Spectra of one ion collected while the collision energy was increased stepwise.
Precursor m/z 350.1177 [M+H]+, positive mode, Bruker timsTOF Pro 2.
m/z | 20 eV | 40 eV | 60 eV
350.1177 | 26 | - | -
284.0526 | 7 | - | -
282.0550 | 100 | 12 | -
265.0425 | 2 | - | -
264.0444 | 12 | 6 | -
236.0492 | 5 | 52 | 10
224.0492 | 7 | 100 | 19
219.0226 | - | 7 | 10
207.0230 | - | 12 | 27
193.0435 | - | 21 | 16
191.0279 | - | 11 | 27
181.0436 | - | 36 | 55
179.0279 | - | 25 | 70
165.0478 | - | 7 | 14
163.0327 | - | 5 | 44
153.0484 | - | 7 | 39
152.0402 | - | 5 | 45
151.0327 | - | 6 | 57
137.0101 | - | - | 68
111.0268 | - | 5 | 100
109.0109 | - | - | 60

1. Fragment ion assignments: 282.0550 C11H12N3O4S+, 264.0444 C11H10N3O3S+, 236.0492 C10H10N3O2S+, 224.0492 C9H10N3O2S+, 207.0230 C9H7N2O2S+, 193.0435 C9H9N2OS+, 191.0279 C9H7N2OS+, 181.0436 C8H9N2OS+
2. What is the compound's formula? C16H19N3O4S
3. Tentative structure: c1(C)oc(C(N)=O)cc1-c1csc(NC(=O)COC2CCCC2)n1
